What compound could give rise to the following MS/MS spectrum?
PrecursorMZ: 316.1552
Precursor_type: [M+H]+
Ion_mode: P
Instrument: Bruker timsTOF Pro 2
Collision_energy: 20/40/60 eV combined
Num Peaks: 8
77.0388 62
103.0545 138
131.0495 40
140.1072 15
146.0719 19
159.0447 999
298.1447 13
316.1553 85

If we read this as [M+H]+, the neutral should be 316.1552 - 1.0073 = 315.1479 Da.
A 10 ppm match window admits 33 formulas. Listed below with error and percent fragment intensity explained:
C10H23ClFN5O3 +1.8 ppm, 79%
C9H23FN5O4P +2.4 ppm, 80%
C18H21NO4 +2.7 ppm, 99%
Top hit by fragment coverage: C18H21NO4 [+2.7 ppm, RDBE 9]
Key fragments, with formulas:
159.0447 C10H7O2+, loss of C8H15NO2
131.0495 C9H7O+, loss of C9H15NO3
103.0545 C8H7+, loss of C10H15NO4
77.0388 C6H5+, loss of C12H17NO4; phenyl
These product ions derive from O1CCC2(CC1)C(O)CC2NC(=O)c1c(C)oc2ccccc12, molecular formula C18H21NO4.
